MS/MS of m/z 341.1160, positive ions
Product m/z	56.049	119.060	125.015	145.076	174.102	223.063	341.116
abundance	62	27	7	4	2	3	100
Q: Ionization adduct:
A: [M+H]+
Q: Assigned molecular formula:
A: C18H17ClN4O
Q: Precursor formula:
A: C18H18ClN4O+
Q: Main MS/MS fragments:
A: 223.063 C11H12ClN2O+; 145.076 C9H9N2+; 125.015 C7H6Cl+; 119.060 C7H7N2+; 56.049 C3H6N+
Q: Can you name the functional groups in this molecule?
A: urea; benzene ring; imidazole; aryl chloride
Q: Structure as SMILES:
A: O=C(NCc1ccc(Cl)cc1)N1CC(n2cnc3ccccc32)C1
Q: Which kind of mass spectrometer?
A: Orbitrap ID-X
Q: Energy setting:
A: NCE 20/30/60 merged
